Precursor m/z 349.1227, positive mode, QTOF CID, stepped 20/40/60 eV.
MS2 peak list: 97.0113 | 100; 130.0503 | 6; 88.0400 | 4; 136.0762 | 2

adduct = [M+H]+
candidate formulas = C17H20N2O4S (+3.0 ppm), C17H23ClF2OS (+8.1 ppm), C14H22ClFN4OS (-9.4 ppm); 95 CHNOPSFCl formulas within 10 ppm
formula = C17H20N2O4S
smiles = COC(=O)NCCC(=O)N(Cc1cccs1)c1ccc(OC)cc1
name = methyl N-{2-[(4-methoxyphenyl)[(thiophen-2-yl)methyl]carbamoyl]ethyl}carbamate
